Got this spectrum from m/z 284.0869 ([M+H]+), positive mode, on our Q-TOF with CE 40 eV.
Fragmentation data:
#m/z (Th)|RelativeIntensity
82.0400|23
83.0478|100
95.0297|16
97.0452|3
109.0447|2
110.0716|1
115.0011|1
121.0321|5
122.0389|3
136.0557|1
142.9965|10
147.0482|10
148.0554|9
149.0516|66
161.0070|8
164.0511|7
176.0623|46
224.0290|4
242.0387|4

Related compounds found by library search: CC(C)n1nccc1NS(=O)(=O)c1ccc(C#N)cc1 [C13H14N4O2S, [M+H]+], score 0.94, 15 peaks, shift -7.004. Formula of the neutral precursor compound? C12H14FN3O2S. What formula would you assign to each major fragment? 142.9965 C6H4FOS+; 95.0297 C6H4F+; 82.0400 C3H4N3+. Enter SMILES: CC(C)n1nccc1NS(=O)(=O)c1cccc(F)c1.
